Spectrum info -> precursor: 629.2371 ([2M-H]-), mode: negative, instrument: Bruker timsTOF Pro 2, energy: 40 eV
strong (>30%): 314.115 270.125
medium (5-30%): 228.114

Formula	C16H17N3O4
Smiles	Cc1nc(-c2cccc(C(=O)N3CCCC(C(=O)O)C3)c2)no1
